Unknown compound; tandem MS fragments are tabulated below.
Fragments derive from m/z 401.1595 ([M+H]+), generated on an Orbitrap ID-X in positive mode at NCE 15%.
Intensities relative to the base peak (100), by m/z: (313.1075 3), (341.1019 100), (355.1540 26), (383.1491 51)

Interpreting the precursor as [M+H]+ gives M = 401.1595 - 1.0073, i.e. 400.1522 Da.
Neutral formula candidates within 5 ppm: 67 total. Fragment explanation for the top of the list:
C18H20F4N4O2 0.0 ppm, 100%
C22H24O7 +0.1 ppm, 100%
C14H25F5O7 +0.4 ppm, 100%
C16H17FN10O2 +0.6 ppm, 100%
Equal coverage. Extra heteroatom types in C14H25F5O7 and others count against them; C22H24O7 stands (+0.1 ppm, RDBE 11).
Candidate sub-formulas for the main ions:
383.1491 C22H23O6+, loss of water (H2O)
355.1540 C21H23O5+, loss of CH2O2
341.1019 C19H17O6+, loss of C3H8O
From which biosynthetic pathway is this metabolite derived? Shikimates and Phenylpropanoids / Lignans / Dibenzocyclooctadienes lignans
What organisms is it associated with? Kadsura heteroclita, Kadsura angustifolia, Kadsura philippinensis
On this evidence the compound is Heteroclitin G (C22H24O7), SMILES O1COc2cc3c(c(OC)c21)C12C(=O)C(OC)=C(OC)C=C1CC(C)C2(C)C3O.
Other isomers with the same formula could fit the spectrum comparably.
